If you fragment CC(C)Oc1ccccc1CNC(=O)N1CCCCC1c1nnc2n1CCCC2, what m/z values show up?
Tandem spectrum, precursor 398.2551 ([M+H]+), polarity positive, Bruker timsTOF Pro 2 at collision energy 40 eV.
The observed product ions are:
Product m/z Abundance   label
84.0820     226         C5H10N+
107.0500    36          C7H7O+
124.0877    1000        C6H10N3+
233.1405    59          C12H17N4O+
